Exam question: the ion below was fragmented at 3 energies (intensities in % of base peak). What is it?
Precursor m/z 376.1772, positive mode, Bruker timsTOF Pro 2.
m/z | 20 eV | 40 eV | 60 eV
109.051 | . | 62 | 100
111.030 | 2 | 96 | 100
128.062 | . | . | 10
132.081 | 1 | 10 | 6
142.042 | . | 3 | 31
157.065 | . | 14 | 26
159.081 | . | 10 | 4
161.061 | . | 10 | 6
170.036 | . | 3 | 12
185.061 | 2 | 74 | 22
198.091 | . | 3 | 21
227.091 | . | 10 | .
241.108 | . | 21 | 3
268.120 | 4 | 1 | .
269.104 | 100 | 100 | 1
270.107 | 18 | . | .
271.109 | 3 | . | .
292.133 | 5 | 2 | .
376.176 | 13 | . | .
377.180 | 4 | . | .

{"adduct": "[M+H]+", "fragments": "269.104 C14H13N4O2+; 241.108 C13H13N4O+; 185.061 C12H9O2+; 170.036 C9H4N3O+; 157.065 C11H9O+; 142.042 C8H4N3+; 132.081 C9H10N+; 128.062 C10H8+", "formula": "C21H21N5O2", "smiles": "C1(C)=C(C(=O)Nc2ccccc2C)C(c2ccc(OC)cc2)n2ncnc2N1"}
